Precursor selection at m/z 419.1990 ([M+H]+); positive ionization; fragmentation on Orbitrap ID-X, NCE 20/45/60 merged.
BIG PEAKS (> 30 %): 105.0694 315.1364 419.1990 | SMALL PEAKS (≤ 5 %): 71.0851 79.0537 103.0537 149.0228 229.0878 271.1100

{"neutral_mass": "418.1917", "precursor_ion": "C23H24FN6O+", "fragments": "315.1364 C15H16FN6O+, 271.1100 C13H12FN6+, 105.0694 C8H9+, 79.0537 C6H7+", "formula": "C23H23FN6O", "rdbe": "15", "groups": "benzene ring; morpholine; pyrazole; pyrimidine; aryl fluoride", "smiles": "CC(Nc1nc(N2CCOCC2)c2cnn(-c3ccc(F)cc3)c2n1)c1ccccc1"}
